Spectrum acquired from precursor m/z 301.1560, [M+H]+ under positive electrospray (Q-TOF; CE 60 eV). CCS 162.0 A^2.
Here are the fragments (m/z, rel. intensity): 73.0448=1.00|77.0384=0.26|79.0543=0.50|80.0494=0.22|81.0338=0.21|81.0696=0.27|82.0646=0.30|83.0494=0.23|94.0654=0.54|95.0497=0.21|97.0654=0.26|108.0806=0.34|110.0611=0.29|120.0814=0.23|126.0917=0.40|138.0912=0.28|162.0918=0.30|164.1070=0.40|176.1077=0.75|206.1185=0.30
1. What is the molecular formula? C14H21FN2O4
2. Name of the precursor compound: (3aR,7aR)-2-(4-fluorooxane-4-carbonyl)-octahydropyrano[3,4-c]pyrrole-7a-carboxamide
3. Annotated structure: O=C(N)C12CCOCC1CN(C(=O)C1(F)CCOCC1)C2
